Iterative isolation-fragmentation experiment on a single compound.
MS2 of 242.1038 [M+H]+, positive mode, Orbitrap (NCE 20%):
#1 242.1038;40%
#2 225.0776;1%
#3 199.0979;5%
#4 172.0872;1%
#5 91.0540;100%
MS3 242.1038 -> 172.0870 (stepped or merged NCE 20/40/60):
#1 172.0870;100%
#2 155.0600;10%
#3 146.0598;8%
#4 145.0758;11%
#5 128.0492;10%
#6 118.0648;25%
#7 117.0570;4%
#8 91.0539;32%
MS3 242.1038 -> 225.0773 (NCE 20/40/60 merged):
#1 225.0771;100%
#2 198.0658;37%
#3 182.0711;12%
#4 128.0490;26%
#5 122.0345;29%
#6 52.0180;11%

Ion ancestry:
C12H12N5O+ -(H3N)-> C12H9N4O+
FORMULA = C12H11N5O
NAME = o6-benzylguanine
SMILES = Nc1nc(OCc2ccccc2)c2[nH]cnc2n1
